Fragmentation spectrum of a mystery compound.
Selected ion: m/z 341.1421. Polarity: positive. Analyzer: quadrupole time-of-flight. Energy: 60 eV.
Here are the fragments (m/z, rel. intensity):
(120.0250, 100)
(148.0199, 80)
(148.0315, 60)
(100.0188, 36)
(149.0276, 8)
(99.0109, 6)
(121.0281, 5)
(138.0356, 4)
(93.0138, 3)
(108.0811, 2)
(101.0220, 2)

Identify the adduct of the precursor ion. [M+H]+. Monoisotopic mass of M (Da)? 340.1336. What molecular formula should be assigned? C18H17FN4O2. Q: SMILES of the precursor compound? Cc1nnc(C23CCCC2CN(C(=O)c2ccc(F)c(C#N)c2)C3)o1.
